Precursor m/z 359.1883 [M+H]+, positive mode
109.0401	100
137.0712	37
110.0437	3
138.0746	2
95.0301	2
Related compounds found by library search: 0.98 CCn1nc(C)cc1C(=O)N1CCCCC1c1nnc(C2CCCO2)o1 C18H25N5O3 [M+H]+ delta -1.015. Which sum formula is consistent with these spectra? C19H23FN4O2. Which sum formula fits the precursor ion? C19H24FN4O2+. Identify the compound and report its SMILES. CCn1ncc(C(=O)N2CCCN(C(=O)c3ccc(F)cc3)CC2)c1C. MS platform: Bruker timsTOF Pro 2. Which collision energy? 60 eV. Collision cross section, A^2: 180.3.
